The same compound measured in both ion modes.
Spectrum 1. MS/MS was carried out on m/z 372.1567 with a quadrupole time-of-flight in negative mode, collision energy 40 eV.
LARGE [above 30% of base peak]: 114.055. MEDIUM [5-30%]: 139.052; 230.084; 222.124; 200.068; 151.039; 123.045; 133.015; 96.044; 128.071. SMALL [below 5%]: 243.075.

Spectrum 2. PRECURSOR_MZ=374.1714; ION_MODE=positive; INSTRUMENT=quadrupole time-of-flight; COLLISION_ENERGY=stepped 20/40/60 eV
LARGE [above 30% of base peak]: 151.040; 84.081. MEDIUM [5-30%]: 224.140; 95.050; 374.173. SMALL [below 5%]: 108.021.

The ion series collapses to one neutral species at 373.1640 from 372.1567 as [M-H]-, 373.1641 from 374.1714 as [M+H]+.
Formula: C19H23N3O5
Fragments: from the [M-H]- precursor, 222.124 C11H16N3O2-, 151.039 C8H7O3-, 139.052 C6H7N2O2-, 123.045 C7H7O2-, 96.044 C5H6NO-
Smiles: COc1ccc(C(=O)N2CCCCC2c2nnc(C3CCCO3)o2)c(O)c1
